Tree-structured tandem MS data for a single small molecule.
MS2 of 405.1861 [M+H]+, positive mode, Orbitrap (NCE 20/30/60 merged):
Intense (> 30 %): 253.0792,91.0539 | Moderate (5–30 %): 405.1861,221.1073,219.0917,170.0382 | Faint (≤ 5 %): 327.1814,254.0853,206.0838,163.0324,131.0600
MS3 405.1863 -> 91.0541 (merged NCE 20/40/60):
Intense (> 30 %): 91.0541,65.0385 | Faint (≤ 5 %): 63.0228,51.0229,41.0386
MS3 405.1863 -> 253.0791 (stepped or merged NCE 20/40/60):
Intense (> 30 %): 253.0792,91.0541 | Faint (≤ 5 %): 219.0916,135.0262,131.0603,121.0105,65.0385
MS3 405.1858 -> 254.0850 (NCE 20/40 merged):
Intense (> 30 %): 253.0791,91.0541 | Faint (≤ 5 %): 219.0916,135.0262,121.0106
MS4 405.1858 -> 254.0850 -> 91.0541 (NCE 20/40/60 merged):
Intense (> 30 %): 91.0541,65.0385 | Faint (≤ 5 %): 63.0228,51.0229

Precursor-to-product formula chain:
C22H25N6S+ -(C15H18N6S)-> C7H7+
C22H25N6S+ -(C7H12N4)-> C15H13N2S+
FORMULA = C22H24N6S
SMILES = c1ccc(Cn2c(CSc3nnnn3C3CCCCC3)nc3ccccc32)cc1
